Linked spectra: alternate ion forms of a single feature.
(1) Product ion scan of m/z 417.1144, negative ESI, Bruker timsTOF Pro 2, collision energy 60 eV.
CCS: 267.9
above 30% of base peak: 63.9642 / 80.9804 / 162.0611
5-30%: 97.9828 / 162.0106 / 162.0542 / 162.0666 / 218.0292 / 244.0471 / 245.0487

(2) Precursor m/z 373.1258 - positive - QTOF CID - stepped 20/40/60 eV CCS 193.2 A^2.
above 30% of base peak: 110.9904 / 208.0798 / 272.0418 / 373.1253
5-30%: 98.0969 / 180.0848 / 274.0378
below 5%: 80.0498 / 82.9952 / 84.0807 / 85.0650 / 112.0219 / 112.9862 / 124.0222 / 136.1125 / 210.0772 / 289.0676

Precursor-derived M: 372.1162 from 417.1144 as [M+HCOO]-; 372.1185 from 373.1258 as [M+H]+.
Formula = C16H24N2O4S2
Fragments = from the [M+HCOO]- precursor, 244.0471 C10H14NO2S2-; 162.0611 C6H12NO2S-; 80.9804 C4HS-; 63.9642 O2S-
Smiles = C(=O)(NCC1(C)COC1)c1ccc(S(=O)(=O)N2CCC(C)CC2)s1
